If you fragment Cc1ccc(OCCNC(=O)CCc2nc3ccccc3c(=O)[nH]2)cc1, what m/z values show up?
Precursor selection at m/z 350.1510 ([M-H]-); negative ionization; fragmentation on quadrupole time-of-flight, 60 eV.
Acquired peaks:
Large, >30%: 107.0507 [C7H7O-]
Medium, 5-30%: 171.0569 [C10H7N2O-] 116.0383 [C7H4N2-] 106.0430 144.0334 [C8H4N2O-] 105.0351 [C7H5O-]
Small, <5%: 77.0402 [C6H5-]
CCS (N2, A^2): 188.1
